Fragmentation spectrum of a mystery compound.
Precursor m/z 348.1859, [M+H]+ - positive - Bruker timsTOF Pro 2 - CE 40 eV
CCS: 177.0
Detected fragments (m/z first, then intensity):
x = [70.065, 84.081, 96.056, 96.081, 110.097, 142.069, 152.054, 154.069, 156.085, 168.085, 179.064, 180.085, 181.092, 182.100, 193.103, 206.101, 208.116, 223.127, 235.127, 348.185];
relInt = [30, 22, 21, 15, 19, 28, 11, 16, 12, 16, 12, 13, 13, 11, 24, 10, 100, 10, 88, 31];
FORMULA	C17H25N5OS
SMILES	CC(C(=O)N1CCCCC1c1nc(C(C)(C)C)cs1)n1cncn1
